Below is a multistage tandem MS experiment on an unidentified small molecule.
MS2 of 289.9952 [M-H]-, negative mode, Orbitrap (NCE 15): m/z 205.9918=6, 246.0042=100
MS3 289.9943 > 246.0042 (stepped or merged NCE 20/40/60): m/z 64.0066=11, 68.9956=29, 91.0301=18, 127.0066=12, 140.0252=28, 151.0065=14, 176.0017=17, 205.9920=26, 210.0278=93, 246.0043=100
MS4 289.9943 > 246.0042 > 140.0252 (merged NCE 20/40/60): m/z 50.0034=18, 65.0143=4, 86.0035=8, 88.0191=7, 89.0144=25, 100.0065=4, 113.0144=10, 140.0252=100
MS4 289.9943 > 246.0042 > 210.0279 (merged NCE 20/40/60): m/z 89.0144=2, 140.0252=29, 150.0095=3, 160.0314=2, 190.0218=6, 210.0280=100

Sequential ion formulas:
C10H4ClF3N3O2- -(CO2)-> C9H4ClF3N3- -(CH2ClF3)-> C8H2N3-
C10H4ClF3N3O2- -(CO2)-> C9H4ClF3N3- -(ClH)-> C9H3F3N3-
Question: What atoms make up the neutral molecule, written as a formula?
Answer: C10H5ClF3N3O2
Question: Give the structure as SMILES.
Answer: O=C(O)c1cnn(-c2ncccc2Cl)c1C(F)(F)F
